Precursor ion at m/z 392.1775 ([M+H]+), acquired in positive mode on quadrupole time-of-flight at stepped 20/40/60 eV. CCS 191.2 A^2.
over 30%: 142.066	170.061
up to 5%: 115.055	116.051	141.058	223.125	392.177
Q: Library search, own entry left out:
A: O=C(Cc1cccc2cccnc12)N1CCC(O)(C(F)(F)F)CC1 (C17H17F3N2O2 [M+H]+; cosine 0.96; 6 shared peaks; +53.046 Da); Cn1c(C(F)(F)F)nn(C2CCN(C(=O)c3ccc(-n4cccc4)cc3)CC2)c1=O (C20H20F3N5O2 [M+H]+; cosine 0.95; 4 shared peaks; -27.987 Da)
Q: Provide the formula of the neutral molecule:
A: C23H22FN3O2
Q: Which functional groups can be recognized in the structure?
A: amide, benzene ring, pyridine, piperidine, aryl fluoride
Q: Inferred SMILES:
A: O=C(NC1CCN(C(=O)Cc2cccc3cccnc23)CC1)c1ccccc1F
